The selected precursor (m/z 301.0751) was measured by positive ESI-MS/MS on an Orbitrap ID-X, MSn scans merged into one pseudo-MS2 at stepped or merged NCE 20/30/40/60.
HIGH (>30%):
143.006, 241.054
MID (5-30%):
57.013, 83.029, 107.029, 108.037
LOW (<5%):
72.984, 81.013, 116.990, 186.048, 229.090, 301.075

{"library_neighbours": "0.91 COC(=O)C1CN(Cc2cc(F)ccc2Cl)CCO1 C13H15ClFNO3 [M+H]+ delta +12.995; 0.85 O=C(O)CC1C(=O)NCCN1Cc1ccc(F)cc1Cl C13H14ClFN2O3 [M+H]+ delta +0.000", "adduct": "[M+H]+", "candidate_formulas": "C13H14ClFN2O3 (+0.4 ppm), C16H13ClN2O2 (+4.2 ppm), C11H18F2O3S2 (+4.3 ppm); 26 CHNOPSFCl formulas within 5 ppm", "formula": "C13H14ClFN2O3", "rdbe": "7", "smiles": "O=C(O)CC1C(=O)NCCN1Cc1c(F)cccc1Cl"}
